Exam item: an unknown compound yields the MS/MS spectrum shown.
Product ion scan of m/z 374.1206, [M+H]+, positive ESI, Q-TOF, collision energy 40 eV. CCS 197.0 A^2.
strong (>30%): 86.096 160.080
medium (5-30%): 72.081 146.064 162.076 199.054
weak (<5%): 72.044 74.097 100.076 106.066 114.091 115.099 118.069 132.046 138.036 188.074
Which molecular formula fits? C15H23N3O4S2. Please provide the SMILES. CCN(CC)C(=O)CSCC(=O)Nc1ccc(S(=O)(=O)NC)cc1. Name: N,N-diethyl-2-[({[4-(methylsulfamoyl)phenyl]carbamoyl}methyl)sulfanyl]acetamide.
